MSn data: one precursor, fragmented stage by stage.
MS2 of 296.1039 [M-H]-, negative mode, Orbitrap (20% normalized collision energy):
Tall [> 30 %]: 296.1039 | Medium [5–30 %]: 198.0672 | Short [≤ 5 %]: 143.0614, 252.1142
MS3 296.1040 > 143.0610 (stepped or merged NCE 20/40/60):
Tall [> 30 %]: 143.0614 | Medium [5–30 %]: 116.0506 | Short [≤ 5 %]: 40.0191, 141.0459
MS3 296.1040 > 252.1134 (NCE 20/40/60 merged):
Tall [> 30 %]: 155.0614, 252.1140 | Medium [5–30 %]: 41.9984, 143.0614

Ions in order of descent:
C16H14N3O3- -(C7H7NO3)-> C9H7N2-
C16H14N3O3- -(CO2)-> C15H14N3O-
1. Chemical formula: C16H15N3O3
2. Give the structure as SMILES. O=C(NCC1(C(=O)O)CC1)c1ccc(-c2ccccn2)nc1
